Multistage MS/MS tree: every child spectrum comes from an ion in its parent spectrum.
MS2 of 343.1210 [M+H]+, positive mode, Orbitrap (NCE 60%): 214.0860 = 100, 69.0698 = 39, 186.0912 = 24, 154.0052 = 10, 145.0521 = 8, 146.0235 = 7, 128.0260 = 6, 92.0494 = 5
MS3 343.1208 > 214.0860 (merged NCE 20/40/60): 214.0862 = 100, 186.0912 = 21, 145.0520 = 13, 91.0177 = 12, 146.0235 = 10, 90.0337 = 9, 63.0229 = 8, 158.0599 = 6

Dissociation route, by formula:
C19H20ClN2O2+ -(C6H8ClN)-> C13H12NO2+
1. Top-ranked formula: C19H19ClN2O2
2. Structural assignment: O=C(Nc1ccccc1)c1ccc(Cl)c(NC(=O)C2CCCC2)c1
